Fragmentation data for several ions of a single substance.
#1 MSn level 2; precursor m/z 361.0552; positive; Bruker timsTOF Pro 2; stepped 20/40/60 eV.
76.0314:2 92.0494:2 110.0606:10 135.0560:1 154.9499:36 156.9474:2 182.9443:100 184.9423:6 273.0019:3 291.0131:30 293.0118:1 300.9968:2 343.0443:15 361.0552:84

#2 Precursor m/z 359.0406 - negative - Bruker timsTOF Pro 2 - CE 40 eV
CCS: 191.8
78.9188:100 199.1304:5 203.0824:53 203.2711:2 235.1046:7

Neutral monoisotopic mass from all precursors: 360.0479 from 361.0552 as [M+H]+, 360.0479 from 359.0406 as [M-H]-.
1. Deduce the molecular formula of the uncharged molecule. C17H17BrN2O2
2. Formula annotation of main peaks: from the [M+H]+ precursor, 343.0443 C17H16BrN2O+; 291.0131 C13H12BrN2O+; 182.9443 C7H4BrO+; 154.9499 C6H4Br+
3. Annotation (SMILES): CC(C)C(=O)Nc1cccc(NC(=O)c2ccccc2Br)c1
